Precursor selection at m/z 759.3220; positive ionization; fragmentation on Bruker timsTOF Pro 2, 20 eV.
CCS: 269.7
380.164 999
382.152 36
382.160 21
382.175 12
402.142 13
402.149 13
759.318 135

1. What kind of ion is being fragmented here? [2M+H]+
2. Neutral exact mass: 379.1566
3. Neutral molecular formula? C18H25N3O4S
4. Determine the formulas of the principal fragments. 380.164 C18H26N3O4S+
